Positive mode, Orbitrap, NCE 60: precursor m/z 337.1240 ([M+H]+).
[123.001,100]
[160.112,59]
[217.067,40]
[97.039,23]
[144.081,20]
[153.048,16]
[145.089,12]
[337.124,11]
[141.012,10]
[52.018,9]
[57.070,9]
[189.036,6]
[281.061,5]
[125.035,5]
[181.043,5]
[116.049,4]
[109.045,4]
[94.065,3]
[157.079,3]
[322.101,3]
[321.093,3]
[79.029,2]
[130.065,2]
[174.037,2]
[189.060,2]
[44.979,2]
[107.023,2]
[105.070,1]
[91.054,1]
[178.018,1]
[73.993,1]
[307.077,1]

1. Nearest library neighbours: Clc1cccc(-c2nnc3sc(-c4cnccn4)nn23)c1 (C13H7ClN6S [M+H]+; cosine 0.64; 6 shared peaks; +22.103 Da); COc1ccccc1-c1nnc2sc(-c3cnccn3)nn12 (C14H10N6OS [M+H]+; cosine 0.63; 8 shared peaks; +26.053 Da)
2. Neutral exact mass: 336.1157
3. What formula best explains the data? C17H16N6S
4. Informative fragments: 57.070 = butyl cation
5. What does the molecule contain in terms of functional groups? benzene ring
6. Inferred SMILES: CC(C)(C)c1ccc(-c2nnc3sc(-c4cnccn4)nn23)cc1
